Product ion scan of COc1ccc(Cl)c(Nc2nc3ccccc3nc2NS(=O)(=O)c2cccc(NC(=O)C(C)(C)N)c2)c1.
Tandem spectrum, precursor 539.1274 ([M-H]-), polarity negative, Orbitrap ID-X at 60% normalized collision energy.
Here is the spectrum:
  [92.050, 226] <C6H6N->
  [156.022, 193] <C7H7ClNO->
  [177.103, 999] <C10H13N2O->
  [181.992, 321] <C7H4NO3S->
  [241.065, 354] <C10H13N2O3S->
  [247.062, 756]
  [248.070, 444]
  [339.088, 300]
